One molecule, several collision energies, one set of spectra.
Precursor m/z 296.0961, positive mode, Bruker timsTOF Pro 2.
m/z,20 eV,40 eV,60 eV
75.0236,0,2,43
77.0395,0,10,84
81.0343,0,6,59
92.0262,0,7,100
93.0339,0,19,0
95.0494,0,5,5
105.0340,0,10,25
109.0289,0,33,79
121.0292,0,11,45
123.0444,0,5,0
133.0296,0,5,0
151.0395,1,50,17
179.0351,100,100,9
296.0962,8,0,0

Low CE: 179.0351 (C9H7O4+) most intense. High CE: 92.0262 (C6H4O+) most intense.
- Which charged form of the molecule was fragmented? [M+H]+
- Molecular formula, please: C14H17NO4S
- SMILES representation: CC1CN(C(=O)c2cccc(OCC(=O)O)c2)CCS1
- Name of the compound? 2-[3-(2-methylthiomorpholine-4-carbonyl)phenoxy]acetic acid
